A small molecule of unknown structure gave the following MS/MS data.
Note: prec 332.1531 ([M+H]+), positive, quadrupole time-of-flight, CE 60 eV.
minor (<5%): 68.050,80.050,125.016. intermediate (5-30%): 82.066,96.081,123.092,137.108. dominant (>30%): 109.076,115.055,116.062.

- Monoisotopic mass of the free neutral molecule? 331.1451
- Which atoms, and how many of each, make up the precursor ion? C18H23ClN3O+
- Which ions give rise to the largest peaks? 116.062 C9H8+, 115.055 C9H7+, 109.076 C6H9N2+
- Fragment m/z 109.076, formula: C6H9N2+
- Neutral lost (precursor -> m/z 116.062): C9H15ClN3O
- Is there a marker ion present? 125.016 = chlorobenzyl
- Molecular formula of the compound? C18H22ClN3O
- Equivalents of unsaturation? 9
- Groups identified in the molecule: amide; benzene ring; pyrazole; aryl chloride
- Compound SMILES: CCn1nc(C)c(CC(=O)NC2CC2c2cccc(Cl)c2)c1C
